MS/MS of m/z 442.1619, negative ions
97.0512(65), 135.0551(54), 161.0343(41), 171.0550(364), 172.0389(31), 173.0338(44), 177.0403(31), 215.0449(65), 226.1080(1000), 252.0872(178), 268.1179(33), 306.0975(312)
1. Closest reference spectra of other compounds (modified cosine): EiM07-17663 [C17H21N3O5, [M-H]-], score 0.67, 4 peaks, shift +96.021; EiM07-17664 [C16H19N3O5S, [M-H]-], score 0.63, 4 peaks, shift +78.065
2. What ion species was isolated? [M-H]-
3. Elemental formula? C23H21N7O3
4. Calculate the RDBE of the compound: 17
5. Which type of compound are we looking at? Benzodiazepines
6. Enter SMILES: C1(=O)NC(CC(=O)Nc2n[nH]c(CCc3c[nH]c4ccccc34)n2)C(=O)Nc2ccccc21
7. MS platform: Orbitrap ID-X
8. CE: NCE 30%
